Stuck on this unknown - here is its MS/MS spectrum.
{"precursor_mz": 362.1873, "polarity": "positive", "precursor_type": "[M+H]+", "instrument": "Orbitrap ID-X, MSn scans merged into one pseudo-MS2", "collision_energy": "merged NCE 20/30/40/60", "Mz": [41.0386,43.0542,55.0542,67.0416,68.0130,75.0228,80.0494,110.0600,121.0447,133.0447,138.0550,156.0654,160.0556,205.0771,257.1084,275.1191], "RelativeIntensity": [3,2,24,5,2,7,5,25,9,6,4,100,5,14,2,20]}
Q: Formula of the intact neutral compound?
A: C19H24FN3O3
Q: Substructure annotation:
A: amide, tertiary amine, benzene ring, morpholine, aryl fluoride
Q: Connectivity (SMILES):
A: CCCc1nc(C(=O)NCC(c2ccc(F)cc2)N2CCOCC2)co1
